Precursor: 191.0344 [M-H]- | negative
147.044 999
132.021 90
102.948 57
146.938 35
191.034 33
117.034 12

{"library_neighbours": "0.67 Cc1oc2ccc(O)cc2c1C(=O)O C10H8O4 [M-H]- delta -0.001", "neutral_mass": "192.0423", "candidate_formulas": "C5H9ClN4O2 (+1.4 ppm), C8H10F2OS (-1.9 ppm), C10H8O4 (-3.0 ppm), C5H8F4O3 (+3.7 ppm), C11H9FS (+4.0 ppm)", "formula": "C10H8O4", "fragments": "147.044 C9H7O2-, 132.021 C8H4O2-", "neutral_losses": "CO2 (carbon dioxide) to 147.044", "class": "Organoheterocyclic compounds / Benzofurans", "smiles": "COc1cccc2cc(C(=O)O)oc12", "instrument": "Orbitrap ID-X", "collision_energy": "NCE 15"}
